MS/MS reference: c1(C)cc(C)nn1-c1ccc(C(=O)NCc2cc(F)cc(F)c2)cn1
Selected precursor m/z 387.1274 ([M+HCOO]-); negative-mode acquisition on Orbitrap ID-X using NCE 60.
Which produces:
BEGIN PEAKS
172.0872 <540> <C10H10N3->
168.0258 <150>
138.0153 <33>
113.0202 <151> <C6H3F2->
95.0608 <1000> <C5H7N2->
44.9977 <92>
END PEAKS
